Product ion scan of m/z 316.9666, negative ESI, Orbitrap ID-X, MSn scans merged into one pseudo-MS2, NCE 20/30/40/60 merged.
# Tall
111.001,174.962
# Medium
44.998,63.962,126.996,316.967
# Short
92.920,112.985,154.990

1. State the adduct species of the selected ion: [M-H]-
2. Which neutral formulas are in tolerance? C10H8Cl2N4O2S (-2.0 ppm), C12H6F3O3PS (+3.6 ppm), C9H6ClF3O7 (-4.8 ppm); 39 CHNOPSFCl formulas within 5 ppm
3. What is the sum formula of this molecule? C10H8Cl2N4O2S
4. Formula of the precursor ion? C10H7Cl2N4O2S-
5. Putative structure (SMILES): O=S(=O)(NNc1ccc(Cl)nn1)c1ccc(Cl)cc1
